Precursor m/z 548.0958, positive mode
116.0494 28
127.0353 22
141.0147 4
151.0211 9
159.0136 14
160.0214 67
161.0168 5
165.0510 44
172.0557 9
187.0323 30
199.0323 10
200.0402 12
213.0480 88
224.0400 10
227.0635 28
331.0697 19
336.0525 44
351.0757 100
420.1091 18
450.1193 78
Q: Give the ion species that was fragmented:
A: [M+H]+
Q: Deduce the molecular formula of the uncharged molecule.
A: C23H20F2N5O5PS
Q: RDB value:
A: 16
Q: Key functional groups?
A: nitrile, phosphate, benzene ring, thiazole, aryl fluoride
Q: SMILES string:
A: CC(c1nc(-c2ccc(C#N)cc2)cs1)C(Cn1cncn1)(OCOP(=O)(O)O)c1ccc(F)cc1F
Q: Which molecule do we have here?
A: Fosravuconazole
Q: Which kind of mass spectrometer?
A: Orbitrap ID-X, MSn scans merged into one pseudo-MS2
Q: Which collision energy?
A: NCE 15/20/40/60 merged
